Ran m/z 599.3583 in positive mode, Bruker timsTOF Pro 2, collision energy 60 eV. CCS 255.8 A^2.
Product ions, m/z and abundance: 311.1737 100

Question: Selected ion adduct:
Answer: [2M+Na]+
Question: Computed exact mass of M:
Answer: 288.1838
Question: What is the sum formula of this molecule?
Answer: C17H24N2O2
